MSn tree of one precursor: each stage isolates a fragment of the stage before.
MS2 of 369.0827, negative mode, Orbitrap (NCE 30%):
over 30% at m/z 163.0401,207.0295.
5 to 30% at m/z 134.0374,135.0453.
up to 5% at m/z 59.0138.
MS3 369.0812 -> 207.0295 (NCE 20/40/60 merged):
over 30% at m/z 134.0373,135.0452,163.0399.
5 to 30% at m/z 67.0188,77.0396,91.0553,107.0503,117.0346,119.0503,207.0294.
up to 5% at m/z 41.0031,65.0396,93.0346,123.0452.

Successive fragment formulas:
C16H17O10- -(C6H10O5)-> C10H7O5-
Q: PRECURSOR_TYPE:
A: [M-H]-
Q: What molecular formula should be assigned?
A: C16H18O10
Q: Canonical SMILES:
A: O=C(O)C=Cc1cc2c(cc1OC1OC(CO)C(O)C(O)C1O)OCO2
Q: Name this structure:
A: Thyrsifloside
